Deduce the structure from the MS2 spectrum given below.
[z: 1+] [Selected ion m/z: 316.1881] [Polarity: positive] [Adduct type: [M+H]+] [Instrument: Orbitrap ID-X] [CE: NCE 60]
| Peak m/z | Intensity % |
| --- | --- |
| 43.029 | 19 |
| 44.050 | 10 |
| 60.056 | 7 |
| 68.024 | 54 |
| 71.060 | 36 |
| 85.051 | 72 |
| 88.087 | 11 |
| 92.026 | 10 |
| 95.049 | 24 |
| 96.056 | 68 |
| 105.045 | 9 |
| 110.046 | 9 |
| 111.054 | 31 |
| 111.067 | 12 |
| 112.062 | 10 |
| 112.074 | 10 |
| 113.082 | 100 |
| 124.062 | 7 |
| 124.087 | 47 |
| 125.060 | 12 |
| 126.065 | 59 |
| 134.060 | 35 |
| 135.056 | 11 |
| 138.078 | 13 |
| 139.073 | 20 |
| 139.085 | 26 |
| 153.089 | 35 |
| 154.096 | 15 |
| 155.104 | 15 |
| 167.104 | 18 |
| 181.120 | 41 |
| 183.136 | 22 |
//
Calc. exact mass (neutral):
315.1808
Precursor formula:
C15H22N7O+
List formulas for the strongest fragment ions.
181.120 C7H13N6+; 153.089 C5H9N6+; 139.085 C5H9N5+; 134.060 C8H8NO+; 95.049 C6H7O+
What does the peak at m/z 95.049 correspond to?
C6H7O+
What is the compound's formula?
C15H21N7O
Ring/double-bond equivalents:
9
Functional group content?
methoxy, aniline nitrogen, benzene ring
2D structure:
CCNc1nc(NCC)nc(NN=Cc2ccc(OC)cc2)n1
